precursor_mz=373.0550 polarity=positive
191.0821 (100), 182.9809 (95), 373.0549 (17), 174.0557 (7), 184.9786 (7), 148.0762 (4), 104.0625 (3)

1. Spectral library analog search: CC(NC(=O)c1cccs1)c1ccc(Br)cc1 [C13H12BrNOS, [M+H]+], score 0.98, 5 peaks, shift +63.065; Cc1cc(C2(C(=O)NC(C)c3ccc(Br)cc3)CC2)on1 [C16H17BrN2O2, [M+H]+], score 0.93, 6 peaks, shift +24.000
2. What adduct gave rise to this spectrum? [M+H]+
3. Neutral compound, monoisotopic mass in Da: 372.0473
4. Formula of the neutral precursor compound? C18H17BrN2O2
5. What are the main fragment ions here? 191.0821 C10H11N2O2+, 182.9809 C8H8Br+, 174.0557 C10H8NO2+, 148.0762 C9H10NO+
6. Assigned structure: CC(NC(=O)c1ccc2c(c1)CCC(=O)N2)c1ccc(Br)cc1
7. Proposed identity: N-[(1R)-1-(4-bromophenyl)ethyl]-2-oxo-1,2,3,4-tetrahydroquinoline-6-carboxamide
8. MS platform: Bruker timsTOF Pro 2
9. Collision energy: 20 eV
10. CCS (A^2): 187.9
